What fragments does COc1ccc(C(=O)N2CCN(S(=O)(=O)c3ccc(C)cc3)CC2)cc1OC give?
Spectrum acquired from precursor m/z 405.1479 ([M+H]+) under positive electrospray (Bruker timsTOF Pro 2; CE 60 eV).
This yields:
65.0386:3 66.0463:7 77.0387:54(C6H5+) 79.0543:24(C6H7+) 81.0699:5(C6H9+) 91.0543:4(C7H7+) 92.0259:8(C6H4O+) 94.0415:33(C6H6O+) 105.0338:4(C7H5O+) 107.0126:5 107.0492:4(C7H7O+) 109.0651:20(C7H9O+) 121.0291:12(C7H5O2+) 122.0367:37(C7H6O2+) 135.0442:3(C8H7O2+) 137.0603:62(C8H9O2+) 165.0554:100(C9H9O3+)
Ion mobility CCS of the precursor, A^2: 198.8
